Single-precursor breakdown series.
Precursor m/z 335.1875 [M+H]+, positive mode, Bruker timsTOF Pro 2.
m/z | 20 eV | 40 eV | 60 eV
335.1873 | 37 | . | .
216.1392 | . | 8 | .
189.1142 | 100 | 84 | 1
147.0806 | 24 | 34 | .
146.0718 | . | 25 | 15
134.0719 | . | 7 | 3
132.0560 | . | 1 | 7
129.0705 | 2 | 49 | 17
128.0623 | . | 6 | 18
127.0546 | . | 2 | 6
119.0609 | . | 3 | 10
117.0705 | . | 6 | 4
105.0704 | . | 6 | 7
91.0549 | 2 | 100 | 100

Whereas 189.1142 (C10H13N4+) is the most intense fragment under gentle conditions, 91.0549 (C7H7+) prevails under harsh ones.
Fragments: 189.1142 C10H13N4+; 147.0806 C10H11O+; 146.0718 C8H8N3+; 129.0705 C10H9+; 128.0623 C10H8+; 119.0609 C7H7N2+; 91.0549 C7H7+
Formula: C20H22N4O
Smiles: N#Cc1ccc(N2CCN(C(=O)CCCc3ccccc3)CC2)cn1
